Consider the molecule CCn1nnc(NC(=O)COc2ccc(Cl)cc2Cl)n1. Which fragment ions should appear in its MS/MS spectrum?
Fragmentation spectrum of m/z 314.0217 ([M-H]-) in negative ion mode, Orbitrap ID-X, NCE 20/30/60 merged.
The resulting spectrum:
big peaks, > 30 %:
160.9557
mid-size peaks, 5–30 %:
124.9792,179.0009,200.9505,228.0090
small peaks, ≤ 5 %:
286.0143
